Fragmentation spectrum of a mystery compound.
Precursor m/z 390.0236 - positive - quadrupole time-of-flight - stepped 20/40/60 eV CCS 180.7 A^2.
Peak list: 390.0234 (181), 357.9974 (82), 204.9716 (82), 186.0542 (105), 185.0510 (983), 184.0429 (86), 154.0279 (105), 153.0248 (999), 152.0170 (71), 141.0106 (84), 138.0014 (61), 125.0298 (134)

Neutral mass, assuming [M+H]+: 390.0236 - 1.0073 = 389.0163 Da.
Formula: C15H16ClNO5S2, +1.2 ppm, RDBE 8 (one of 190 candidates at 10 ppm).
Formulas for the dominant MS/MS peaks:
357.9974 C14H13ClNO4S2+, loss of methanol (CH4O)
204.9716 C7H6ClO3S+, loss of C8H11NO2S
185.0510 C8H11NO2S+, loss of C7H6ClO3S
184.0429 C8H10NO2S+, loss of C7H7ClO3S
153.0248 C7H7NOS+, loss of C8H10ClO4S
141.0106 C7H6ClO+, loss of C8H11NO4S2
125.0298 C6H7NS+, loss of C9H10ClO5S
Everything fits COC(=O)c1c(NS(=O)(=O)c2ccc(OC)c(Cl)c2)sc(C)c1C, a C15H16ClNO5S2 molecule.
